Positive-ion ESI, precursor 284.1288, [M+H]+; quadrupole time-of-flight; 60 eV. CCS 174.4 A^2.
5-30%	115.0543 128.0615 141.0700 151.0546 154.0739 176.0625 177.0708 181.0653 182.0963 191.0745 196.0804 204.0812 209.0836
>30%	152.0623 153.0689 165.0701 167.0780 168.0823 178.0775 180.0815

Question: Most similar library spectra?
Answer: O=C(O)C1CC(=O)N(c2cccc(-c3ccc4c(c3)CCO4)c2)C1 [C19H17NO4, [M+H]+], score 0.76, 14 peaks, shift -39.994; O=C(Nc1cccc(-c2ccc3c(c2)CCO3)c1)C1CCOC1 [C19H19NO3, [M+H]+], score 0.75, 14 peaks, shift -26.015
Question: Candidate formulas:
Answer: C17H17NO3 (+2.4 ppm), C12H18ClN5O (+5.4 ppm), C12H17F4NO2 (+7.0 ppm), C10H22FN3OS2 (+9.5 ppm); 24 CHNOPSFCl formulas within 10 ppm
Question: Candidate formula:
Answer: C17H17NO3
Question: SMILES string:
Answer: COCC(=O)Nc1cccc(-c2ccc3c(c2)CCO3)c1
